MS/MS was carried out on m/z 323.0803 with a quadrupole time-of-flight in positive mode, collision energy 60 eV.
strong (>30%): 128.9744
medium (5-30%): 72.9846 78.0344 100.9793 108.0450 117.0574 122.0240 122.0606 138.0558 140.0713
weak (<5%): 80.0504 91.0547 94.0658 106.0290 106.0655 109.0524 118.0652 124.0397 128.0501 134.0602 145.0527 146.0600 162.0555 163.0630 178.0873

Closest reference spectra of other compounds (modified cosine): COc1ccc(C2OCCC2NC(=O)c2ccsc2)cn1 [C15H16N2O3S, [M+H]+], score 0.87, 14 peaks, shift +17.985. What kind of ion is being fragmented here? [M+H]+. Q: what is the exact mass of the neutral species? 322.0720. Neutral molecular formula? C15H15ClN2O4. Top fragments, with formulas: 138.0558 C7H8NO2+; 128.9744 C5H2ClO2+; 122.0240 C6H4NO2+; 108.0450 C6H6NO+; 72.9846 C3H2Cl+. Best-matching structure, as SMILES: COc1ccc(C2OCCC2NC(=O)c2ccc(Cl)o2)cn1.
